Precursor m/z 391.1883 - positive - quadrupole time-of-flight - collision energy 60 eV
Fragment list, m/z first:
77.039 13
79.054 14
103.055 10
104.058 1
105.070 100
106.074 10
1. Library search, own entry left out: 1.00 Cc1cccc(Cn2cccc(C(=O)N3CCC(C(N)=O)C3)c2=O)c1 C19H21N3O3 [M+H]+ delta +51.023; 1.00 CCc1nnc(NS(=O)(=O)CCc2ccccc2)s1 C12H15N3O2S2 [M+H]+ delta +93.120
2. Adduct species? [M+H]+
3. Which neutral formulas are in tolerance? C21H22N6O2 (+1.5 ppm), C26H24F2O (+3.8 ppm), C21H24F6 (+7.2 ppm), C19H32Cl2N2O2 (-7.8 ppm); 100 CHNOPSFCl formulas within 10 ppm
4. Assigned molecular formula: C21H22N6O2
5. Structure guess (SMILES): Cc1ccc(CN2C(=O)CCC2C(=O)NCc2nnnn2-c2ccccc2)cc1
